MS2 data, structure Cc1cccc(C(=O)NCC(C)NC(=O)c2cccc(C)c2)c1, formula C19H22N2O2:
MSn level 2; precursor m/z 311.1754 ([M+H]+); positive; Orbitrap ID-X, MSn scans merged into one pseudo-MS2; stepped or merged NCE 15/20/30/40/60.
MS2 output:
over 30%: m/z 91.0541 [C7H7+], 118.0651 [C8H8N+], 119.0490 [C8H7O+], 175.1231 [C11H15N2+]
5 to 30%: m/z 58.0651 [C3H8N+], 65.0385, 109.0647, 119.0601, 176.1070 [C11H14NO+], 311.1752 [C19H23N2O2+]
up to 5%: m/z 41.0386 [C3H5+], 132.0808 [C9H10N+], 159.0917 [C10H11N2+], 293.1650 [C19H21N2O+]
